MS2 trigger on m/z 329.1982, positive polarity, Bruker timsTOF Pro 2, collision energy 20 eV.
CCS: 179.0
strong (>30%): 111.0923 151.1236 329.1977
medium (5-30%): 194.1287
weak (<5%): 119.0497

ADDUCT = [M+H]+
FRAGMENTS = 194.1287 C10H16N3O+; 151.1236 C9H15N2+; 119.0497 C8H7O+; 111.0923 C6H11N2+
FORMULA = C18H24N4O2
SMILES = CCC(NC(=O)NC1COc2ccccc21)c1c(C)nn(C)c1C
